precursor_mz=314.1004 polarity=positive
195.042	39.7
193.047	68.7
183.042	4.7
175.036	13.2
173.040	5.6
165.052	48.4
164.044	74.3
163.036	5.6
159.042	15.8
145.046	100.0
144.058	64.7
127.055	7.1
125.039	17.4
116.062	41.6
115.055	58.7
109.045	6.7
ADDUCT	[M+H]+
FORMULA	C15H14F3NO3
PRECURSOR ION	C15H15F3NO3+
FRAGMENTS	195.042 C11H6F3+, 165.052 C10H7F2+, 164.044 C10H6F2+, 116.062 C9H8+, 115.055 C9H7+
GROUPS	carboxylic acid, amide, benzene ring, trifluoromethyl
SMILES	O=C(NC1(C(=O)O)CC1)C1CC1c1ccccc1C(F)(F)F
INSTRUMENT	Bruker timsTOF Pro 2
COLLISION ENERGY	60 eV
CCS	162.0
